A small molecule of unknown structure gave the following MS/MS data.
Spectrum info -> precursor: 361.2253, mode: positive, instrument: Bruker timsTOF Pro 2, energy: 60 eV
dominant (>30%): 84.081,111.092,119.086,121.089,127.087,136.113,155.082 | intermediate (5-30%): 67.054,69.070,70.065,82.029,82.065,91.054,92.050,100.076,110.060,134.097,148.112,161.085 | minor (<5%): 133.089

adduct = [M+H]+
formula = C19H28N4O3
groups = amide; lactam; urea; benzene ring
smiles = Cc1cc(C)c(NC(=O)CN(C)C(=O)NC2CCCCNC2=O)c(C)c1
